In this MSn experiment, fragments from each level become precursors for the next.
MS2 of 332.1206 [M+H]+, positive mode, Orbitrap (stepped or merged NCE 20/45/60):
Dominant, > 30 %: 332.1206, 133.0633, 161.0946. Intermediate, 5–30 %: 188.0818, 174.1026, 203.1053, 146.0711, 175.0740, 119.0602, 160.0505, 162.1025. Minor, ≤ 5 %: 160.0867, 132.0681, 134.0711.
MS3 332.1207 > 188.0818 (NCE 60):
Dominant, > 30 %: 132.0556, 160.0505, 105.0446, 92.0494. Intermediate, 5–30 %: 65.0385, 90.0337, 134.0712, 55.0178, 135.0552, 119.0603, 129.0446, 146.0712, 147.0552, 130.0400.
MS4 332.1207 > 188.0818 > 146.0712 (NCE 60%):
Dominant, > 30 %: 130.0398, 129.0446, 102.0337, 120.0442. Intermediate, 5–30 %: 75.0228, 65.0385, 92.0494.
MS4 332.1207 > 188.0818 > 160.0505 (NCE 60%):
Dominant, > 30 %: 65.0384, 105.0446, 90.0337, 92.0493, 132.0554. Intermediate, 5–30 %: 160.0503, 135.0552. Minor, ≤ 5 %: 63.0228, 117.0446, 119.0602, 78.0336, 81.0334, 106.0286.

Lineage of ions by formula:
C17H16F2N3O2+ -(C7H6F2O)-> C10H10N3O+ -(C2H2O)-> C8H8N3+
C17H16F2N3O2+ -(C7H6F2O)-> C10H10N3O+ -(C2H4)-> C8H6N3O+
1. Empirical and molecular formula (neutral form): C17H15F2N3O2
2. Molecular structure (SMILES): CCn1c(NC(=O)COc2ccc(F)cc2F)nc2ccccc21
